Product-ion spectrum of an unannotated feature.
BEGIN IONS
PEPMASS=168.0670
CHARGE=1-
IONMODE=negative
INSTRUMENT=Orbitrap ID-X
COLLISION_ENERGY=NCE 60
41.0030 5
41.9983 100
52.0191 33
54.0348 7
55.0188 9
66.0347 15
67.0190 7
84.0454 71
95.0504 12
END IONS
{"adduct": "[M-H]-", "formula": "C8H11NO3", "smiles": "O=C(O)C1(C(=O)NC2CC2)CC1"}
